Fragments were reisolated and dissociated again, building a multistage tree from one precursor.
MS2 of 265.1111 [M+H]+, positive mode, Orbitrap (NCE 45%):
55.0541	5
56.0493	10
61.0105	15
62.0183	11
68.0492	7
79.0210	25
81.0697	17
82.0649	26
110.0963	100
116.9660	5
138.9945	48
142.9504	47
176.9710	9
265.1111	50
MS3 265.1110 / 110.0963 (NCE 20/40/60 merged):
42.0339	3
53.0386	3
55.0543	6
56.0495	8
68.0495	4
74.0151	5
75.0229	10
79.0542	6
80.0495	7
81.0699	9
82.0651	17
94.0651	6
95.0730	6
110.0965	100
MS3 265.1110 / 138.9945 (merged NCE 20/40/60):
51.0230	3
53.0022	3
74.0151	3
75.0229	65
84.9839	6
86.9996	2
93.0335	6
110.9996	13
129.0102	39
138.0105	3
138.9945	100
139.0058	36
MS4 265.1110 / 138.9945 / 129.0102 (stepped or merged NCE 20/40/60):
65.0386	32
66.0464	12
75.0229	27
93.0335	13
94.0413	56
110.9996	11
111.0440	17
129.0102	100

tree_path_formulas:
C14H18ClN2O+, minus C7H6ClNO gives C7H12N+
C14H18ClN2O+, minus C7H14N2 gives C7H4ClO+
formula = C14H17ClN2O
class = Benzenoids > Benzene and substituted derivatives > Benzoic acids and derivatives
smiles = O=C(NC1CN2CCC1CC2)c1ccc(Cl)cc1
